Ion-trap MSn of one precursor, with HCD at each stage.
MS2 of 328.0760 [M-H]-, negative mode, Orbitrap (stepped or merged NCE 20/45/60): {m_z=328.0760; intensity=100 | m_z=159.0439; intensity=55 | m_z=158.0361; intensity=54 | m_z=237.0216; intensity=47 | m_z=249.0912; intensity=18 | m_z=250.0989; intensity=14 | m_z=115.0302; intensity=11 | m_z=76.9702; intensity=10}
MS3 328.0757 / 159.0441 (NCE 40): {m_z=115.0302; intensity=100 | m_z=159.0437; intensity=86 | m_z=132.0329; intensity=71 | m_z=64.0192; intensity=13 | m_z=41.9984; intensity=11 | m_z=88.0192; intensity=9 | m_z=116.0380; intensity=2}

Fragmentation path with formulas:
C16H14N3O3S-, minus C8H9O2S gives C8H5N3O-
Top-ranked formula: C16H15N3O3S. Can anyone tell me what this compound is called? N-(3-benzyl-4-oxo-3,4-dihydroquinazolin-6-yl)methanesulfonamide. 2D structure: CS(=O)(=O)Nc1ccc2ncn(Cc3ccccc3)c(=O)c2c1.
